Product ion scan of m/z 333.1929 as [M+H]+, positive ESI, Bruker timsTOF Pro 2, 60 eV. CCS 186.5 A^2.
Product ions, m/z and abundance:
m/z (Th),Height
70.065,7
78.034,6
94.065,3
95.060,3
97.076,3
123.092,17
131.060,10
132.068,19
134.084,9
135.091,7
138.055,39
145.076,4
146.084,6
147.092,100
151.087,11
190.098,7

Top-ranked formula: C17H24N4O3. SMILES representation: COC1CC(c2nc(C)c(C)[nH]2)N(C(=O)c2cc(C(C)C)on2)C1.
